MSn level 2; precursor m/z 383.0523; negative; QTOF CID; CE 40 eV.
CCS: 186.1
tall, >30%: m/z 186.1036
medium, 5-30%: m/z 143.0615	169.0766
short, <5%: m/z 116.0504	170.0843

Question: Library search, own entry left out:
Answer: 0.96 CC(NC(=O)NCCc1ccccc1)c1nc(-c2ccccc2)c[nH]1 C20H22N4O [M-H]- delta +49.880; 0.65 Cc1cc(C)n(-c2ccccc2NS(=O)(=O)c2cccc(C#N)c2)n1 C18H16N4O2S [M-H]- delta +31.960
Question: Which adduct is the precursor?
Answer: [M-H]-
Question: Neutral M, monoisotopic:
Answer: 384.0586
Question: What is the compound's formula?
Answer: C18H17BrN4O
Question: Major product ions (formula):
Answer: 186.1036 C11H12N3-; 169.0766 C11H9N2-; 143.0615 C9H7N2-
Question: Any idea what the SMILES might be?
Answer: CC(NC(=O)Nc1ccc(Br)cc1)c1nc(-c2ccccc2)c[nH]1
